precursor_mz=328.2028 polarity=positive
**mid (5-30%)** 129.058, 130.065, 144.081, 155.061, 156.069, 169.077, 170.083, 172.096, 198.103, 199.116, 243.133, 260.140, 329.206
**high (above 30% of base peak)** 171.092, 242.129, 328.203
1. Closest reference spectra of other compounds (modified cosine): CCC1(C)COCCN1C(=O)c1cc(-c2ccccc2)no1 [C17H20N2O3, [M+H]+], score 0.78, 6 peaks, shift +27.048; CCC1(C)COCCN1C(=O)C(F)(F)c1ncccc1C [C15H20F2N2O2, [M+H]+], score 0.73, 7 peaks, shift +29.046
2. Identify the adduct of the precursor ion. [M+H]+
3. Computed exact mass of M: 327.1947
4. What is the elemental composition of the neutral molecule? C19H25N3O2
5. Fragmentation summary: 260.140 C14H18N3O2+, 242.129 C14H16N3O+, 171.092 C11H11N2+, 169.077 C11H9N2+, 156.069 C10H8N2+, 155.061 C10H7N2+, 130.065 C9H8N+, 129.058 C9H7N+
6. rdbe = 9
7. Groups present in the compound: amide; benzene ring; pyridine; morpholine
8. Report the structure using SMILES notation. CCC1(C)COCCN1C(=O)c1cc(N(C)C)c2ccccc2n1
9. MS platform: Bruker timsTOF Pro 2
10. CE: stepped 20/40/60 eV
11. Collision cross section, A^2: 182.7
